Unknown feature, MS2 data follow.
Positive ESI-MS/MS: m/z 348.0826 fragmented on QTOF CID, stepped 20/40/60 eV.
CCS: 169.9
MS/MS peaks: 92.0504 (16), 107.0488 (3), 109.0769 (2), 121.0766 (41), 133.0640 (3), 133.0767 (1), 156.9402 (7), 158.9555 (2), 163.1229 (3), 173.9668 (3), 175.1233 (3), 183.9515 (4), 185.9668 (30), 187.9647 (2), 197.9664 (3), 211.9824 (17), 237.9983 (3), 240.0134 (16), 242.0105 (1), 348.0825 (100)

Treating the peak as [M+H]+ leaves a neutral of 348.0826 - 1.0073 = 347.0753 Da.
Elemental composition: C15H18BrN5, +2.2 ppm, RDBE 9.
Consistent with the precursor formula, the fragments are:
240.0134 C9H11BrN3+, loss of C6H8N2
211.9824 C7H7BrN3+, loss of C8H12N2
185.9668 C5H5BrN3+, loss of C10H14N2
183.9515 C5H3BrN3+, loss of C10H16N2
156.9402 C4H2BrN2+, loss of C11H17N3
121.0766 C7H9N2+, loss of C8H10BrN3
92.0504 C6H6N+, loss of C9H13BrN4
Pretty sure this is Cc1cccc(NCC2CCN(c3ncc(Br)cn3)C2)n1 - formula checks out as C15H18BrN5.
